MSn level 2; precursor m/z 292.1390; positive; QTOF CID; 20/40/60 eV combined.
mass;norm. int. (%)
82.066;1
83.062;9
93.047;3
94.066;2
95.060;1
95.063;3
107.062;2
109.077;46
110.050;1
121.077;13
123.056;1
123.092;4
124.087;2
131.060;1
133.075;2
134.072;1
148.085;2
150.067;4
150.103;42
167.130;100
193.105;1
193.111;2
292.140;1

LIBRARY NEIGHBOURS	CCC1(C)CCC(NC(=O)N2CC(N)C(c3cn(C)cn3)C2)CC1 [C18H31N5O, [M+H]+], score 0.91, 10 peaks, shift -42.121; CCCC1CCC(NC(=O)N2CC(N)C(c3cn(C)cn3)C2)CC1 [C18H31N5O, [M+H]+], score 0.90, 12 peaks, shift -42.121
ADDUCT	[M+H]+
CANDIDATE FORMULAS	C8H18ClN9O (-1.9 ppm), C13H25NO2S2 (-3.3 ppm), C11H16F3N5O (+3.5 ppm), C11H19F2N5S (-4.1 ppm), C16H21NO2S (+8.3 ppm); 17 CHNOPSFCl formulas within 10 ppm
FORMULA	C11H16F3N5O
PRECURSOR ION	C11H17F3N5O+
GROUPS	primary amine, urea, pyrrolidine, imidazole, trifluoromethyl
SMILES	Cn1cnc(C2CN(C(=O)NCC(F)(F)F)CC2N)c1
NAME	rac-(3R,4S)-3-amino-4-(1-methyl-1H-imidazol-4-yl)-N-(2,2,2-trifluoroethyl)pyrrolidine-1-carboxamide
